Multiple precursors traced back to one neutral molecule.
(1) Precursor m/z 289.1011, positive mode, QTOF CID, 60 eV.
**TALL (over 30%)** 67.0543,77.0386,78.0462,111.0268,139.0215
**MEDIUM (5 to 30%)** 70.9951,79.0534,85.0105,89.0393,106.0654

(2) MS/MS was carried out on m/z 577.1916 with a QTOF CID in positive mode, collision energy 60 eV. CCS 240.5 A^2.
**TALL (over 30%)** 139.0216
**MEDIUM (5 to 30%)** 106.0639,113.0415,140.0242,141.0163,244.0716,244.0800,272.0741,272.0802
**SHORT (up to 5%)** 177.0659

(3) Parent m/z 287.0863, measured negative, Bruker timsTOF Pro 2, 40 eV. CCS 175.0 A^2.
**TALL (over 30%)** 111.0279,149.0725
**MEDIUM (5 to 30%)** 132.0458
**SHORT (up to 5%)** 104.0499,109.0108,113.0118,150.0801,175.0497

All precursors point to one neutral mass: 288.0938 from 289.1011 as [M+H]+, 288.0922 from 577.1916 as [2M+H]+, 288.0936 from 287.0863 as [M-H]-.
{"formula": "C15H16N2O2S", "fragments": "from the [M+H]+ precursor, 139.0215 C7H7OS+, 111.0268 C6H7S+, 106.0654 C7H8N+, 78.0462 C6H6+, 77.0386 C6H5+", "smiles": "Cc1cc(C(=O)Nc2ccc(CC(N)=O)cc2)c(C)s1", "name": "N-[4-(carbamoylmethyl)phenyl]-2,5-dimethylthiophene-3-carboxamide"}
